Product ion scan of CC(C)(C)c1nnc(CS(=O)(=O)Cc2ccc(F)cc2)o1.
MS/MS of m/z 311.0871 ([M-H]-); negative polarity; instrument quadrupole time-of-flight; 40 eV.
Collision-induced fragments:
102.973 518
138.079 999
212.016 72
212.019 34
217.102 37
